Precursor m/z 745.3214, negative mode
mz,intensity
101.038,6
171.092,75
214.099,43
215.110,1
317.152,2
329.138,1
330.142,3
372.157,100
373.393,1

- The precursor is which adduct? [2M-H]-
- Exact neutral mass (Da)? 373.1651
- Composition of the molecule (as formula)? C20H19N7O
- Functional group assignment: amide, benzene ring, pyrazole
- Compound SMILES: Cc1ccc(-n2nc(C(=O)NC(c3ccccc3)c3nnn[nH]3)cc2C)cc1
- MS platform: Bruker timsTOF Pro 2
- CE: 60 eV
- CCS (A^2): 266.8
